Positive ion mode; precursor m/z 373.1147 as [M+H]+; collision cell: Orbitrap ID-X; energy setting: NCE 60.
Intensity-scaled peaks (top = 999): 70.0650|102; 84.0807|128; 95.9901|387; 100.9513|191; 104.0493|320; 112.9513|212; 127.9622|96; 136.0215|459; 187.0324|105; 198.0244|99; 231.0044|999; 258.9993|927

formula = C18H20N4OS2
groups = amide; secondary amine; aniline nitrogen; benzene ring; piperidine; thiophene; thiazole
smiles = CNC1CCCN(C(=O)c2cc3sc(Nc4ccccc4)nc3s2)C1
